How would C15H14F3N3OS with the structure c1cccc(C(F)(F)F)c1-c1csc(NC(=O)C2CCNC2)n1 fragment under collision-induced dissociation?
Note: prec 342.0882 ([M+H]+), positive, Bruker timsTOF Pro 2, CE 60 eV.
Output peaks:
HIGH (>30%): 134.0406 178.0125 183.0079 205.0235 [C10H6FN2S+]. MID (5-30%): 70.0660 [C4H8N+] 98.0608 [C5H8NO+] 139.0357. LOW (<5%): 69.0345 [C4H5O+] 165.0172 225.0307 237.0296 [C11H7F2N2S+] 251.0096 [C11H5F2N2OS+].
